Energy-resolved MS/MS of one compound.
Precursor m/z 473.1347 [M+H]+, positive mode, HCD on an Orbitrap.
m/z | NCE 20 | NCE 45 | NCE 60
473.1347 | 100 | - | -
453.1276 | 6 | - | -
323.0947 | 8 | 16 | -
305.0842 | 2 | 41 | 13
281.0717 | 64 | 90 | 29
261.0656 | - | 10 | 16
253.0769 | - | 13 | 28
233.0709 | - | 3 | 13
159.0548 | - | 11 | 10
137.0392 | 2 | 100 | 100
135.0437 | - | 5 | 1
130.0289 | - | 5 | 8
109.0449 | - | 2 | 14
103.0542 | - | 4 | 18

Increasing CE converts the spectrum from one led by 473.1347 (C22H17F4N6O2+) to one led by 137.0392 (C8H6FO+).
Molecular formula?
C22H16F4N6O2
Library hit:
Fluzoparib
Top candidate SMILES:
O=C(c1cc(Cc2n[nH]c(=O)c3ccccc23)ccc1F)N1CCn2nc(C(F)(F)F)nc2C1
